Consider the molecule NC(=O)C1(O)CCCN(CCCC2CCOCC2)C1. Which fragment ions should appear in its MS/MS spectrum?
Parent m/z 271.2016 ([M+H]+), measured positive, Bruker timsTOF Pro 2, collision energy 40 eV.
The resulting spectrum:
ions <- data.frame(mzs = c(81.070, 84.081, 96.081, 100.076, 109.101, 114.092, 127.112, 156.140, 226.181, 236.166, 271.202),
  intensities = c(12, 12, 16, 26, 12, 20, 12, 14, 100, 38, 16),
  annotation = c("C6H9+", "C5H10N+", "C6H10N+", "C5H10NO+", "C8H13+", "C6H12NO+", "C8H15O+", "C9H18NO+", "C13H24NO2+", "C14H22NO2+", "C14H27N2O3+"))
CCS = 169.9
